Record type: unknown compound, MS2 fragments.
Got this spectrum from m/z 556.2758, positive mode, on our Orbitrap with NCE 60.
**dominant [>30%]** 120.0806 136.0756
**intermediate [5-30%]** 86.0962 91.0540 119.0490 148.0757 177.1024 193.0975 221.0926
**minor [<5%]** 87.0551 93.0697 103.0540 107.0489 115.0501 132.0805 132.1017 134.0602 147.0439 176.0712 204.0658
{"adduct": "[M+H]+", "formula": "C28H37N5O7", "np_class": "Amino acids and Peptides; Small peptides", "groups": "carboxylic acid; amide; phenol; primary amine; benzene ring", "name": "Leu-enkephalin", "smiles": "CC(C)CC(NC(=O)C(Cc1ccccc1)NC(=O)CNC(=O)CNC(=O)C(N)Cc1ccc(O)cc1)C(=O)O"}
